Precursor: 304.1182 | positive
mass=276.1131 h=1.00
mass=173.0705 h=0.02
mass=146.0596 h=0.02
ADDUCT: [M+H]+
FORMULA: C17H13N5O
PRECURSOR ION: C17H14N5O+
RDBE: 14
SMILES: Cn1cc(-c2nnnn2-c2ccccc2)c(=O)c2ccccc21
INSTRUMENT: Orbitrap ID-X
COLLISION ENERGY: 20% (normalized)
